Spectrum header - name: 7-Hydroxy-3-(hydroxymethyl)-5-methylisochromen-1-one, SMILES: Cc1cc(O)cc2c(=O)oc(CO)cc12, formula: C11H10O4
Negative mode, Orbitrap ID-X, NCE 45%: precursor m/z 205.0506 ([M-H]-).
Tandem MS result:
>30%: 105.0343,123.0450,131.0500 [C9H7O-],149.0242,159.0450 [C10H7O2-],175.0398 [C10H7O3-],188.0475 [C11H8O3-],205.0500 [C11H9O4-] | 5-30%: 41.0030,130.0422 [C9H6O-],133.0657 [C9H9O-],135.0450 [C8H7O2-],147.0450 [C9H7O2-],162.0321 [C9H6O3-],174.0320 [C10H6O3-],187.0397 [C11H7O3-]
